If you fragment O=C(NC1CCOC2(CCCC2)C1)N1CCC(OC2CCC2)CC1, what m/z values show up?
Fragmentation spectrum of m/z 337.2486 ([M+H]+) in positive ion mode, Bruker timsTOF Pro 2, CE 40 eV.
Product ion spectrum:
HIGH (over 30%) | 84.0812 [C5H10N+] / 93.0700 [C7H9+] / 95.0858 [C7H11+] / 121.1017 [C9H13+] / 128.0712 [C6H10NO2+] / 138.1281 [C9H16N+]
MID (5 to 30%) | 79.0542 [C6H7+] / 91.0544 [C7H7+] / 109.1013 [C8H13+] / 110.0607 [C6H8NO+] / 110.0971 [C7H12N+] / 127.0875 [C6H11N2O+] / 139.1123 [C9H15O+] / 156.1388 [C9H18NO+] / 182.1183 [C10H16NO2+]
LOW (up to 5%) | 77.0389 [C6H5+] / 136.1126 [C9H14N+] / 145.0982 [C6H13N2O2+] / 199.1448 [C10H19N2O2+]
